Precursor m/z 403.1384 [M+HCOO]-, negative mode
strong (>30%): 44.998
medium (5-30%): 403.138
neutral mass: 358.1416
formula: C20H22O6
fragments: 44.998 CHO2-
class: Naphthopyrans
np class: Terpenoids / Diterpenoids
smiles: CC12CC(c3ccoc3)OC(=O)C1CCC1(C)C2C2C=CC1(O)C(=O)O2
name: Columbin
main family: Menispermaceae
instrument: Orbitrap ID-X
collision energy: NCE 15/20/60 merged
